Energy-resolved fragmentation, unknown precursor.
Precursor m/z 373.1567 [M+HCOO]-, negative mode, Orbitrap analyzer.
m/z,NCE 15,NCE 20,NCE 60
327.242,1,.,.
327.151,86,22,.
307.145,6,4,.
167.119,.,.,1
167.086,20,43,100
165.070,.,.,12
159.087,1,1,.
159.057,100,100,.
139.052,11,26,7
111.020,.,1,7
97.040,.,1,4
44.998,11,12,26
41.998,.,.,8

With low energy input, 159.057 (C6H8FN2O2-) is the prominent product ion; with high energy input, 167.086 (C13H11-) is.
{"fragments": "327.151 C19H20FN2O2-, 167.086 C13H11-, 165.070 C13H9-, 159.057 C6H8FN2O2-, 139.052 C6H7N2O2-", "formula": "C19H21FN2O2", "smiles": "CC(NC(=O)C(c1ccccc1)c1ccccc1)C(=O)NCCF"}
